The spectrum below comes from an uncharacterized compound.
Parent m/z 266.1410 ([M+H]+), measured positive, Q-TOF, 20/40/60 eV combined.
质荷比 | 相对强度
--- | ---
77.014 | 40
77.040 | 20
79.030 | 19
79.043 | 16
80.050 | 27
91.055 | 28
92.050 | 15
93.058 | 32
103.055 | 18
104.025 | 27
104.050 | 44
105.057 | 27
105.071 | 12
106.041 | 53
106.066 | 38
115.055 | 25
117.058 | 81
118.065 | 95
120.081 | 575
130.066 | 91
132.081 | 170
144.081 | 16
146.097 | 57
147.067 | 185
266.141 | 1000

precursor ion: C15H16N5+
formula: C15H15N5
smiles: N#Cc1cncc(N2CCCC(c3ccncc3)C2)n1
